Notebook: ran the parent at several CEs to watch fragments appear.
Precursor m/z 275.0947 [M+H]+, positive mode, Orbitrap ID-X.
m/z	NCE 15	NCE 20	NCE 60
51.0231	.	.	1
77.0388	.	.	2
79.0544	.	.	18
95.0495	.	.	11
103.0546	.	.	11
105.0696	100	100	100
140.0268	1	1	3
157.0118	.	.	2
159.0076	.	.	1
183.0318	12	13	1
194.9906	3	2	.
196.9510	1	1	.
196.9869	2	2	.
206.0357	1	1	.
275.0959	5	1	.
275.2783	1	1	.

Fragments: 183.0318 C8H8ClN2O+, 105.0696 C8H9+, 103.0546 C8H7+, 79.0544 C6H7+
Formula: C15H15ClN2O
Smiles: Cc1ccccc1CNc1cc(C(N)=O)ccc1Cl
